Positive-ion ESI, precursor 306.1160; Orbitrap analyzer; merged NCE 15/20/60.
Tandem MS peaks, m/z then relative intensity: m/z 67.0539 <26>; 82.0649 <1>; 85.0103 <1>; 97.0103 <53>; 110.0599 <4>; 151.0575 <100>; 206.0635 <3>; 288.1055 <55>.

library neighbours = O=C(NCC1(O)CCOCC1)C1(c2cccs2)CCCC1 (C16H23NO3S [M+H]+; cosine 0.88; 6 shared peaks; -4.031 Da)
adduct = [M+H]+
formula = C16H19NO3S
precursor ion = C16H20NO3S+
fragments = 288.1055 C16H18NO2S+, 206.0635 C11H12NOS+, 151.0575 C9H11S+, 110.0599 C6H8NO+, 97.0103 C5H5S+, 67.0539 C5H7+
smiles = O=C(NCC(O)c1ccoc1)C1(c2cccs2)CCCC1
